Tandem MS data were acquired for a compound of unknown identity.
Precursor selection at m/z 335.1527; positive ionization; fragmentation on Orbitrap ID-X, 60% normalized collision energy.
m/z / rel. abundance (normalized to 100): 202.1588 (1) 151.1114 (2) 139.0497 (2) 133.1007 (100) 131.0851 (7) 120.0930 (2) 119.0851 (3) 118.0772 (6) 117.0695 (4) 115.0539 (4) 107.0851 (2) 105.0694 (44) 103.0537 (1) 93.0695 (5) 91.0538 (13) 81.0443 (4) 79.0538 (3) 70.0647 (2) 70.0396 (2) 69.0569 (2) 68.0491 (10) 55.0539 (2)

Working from [M+H]+: M = 335.1527 - 1.0073 = 334.1454 Da.
5 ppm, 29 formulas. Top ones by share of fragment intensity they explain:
C18H23ClN2O2 +1.8 ppm, 99%
C17H23N2O3P +2.4 ppm, 99%
C16H22N4O2S -2.8 ppm, 100%
C16H19FN4O3 +3.9 ppm, 100%
Fragments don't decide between C16H22N4O2S and C16H19FN4O3 here. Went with C16H22N4O2S (-2.8 ppm, RDBE 8).
Here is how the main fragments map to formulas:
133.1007 C10H13+, loss of C6H10N4O2S
131.0851 C10H11+, loss of C6H12N4O2S
118.0772 C9H10+, loss of C7H13N4O2S
117.0695 C9H9+, loss of C7H14N4O2S
115.0539 C9H7+, loss of C7H16N4O2S
81.0443 C4H5N2+, loss of C12H18N2O2S
68.0491 C4H6N+, loss of C12H17N3O2S
Pieces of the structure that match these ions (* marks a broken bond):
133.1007 *c1c(C)c(C)cc(C)c1C
131.0851 *c1c(C)c(C)cc(C)c1C
68.0491 *C1CCN(*)C1
Structure: Cc1cc(C)c(C)c(S(=O)(=O)N2CCC(n3ccnn3)C2)c1C (C16H22N4O2S).
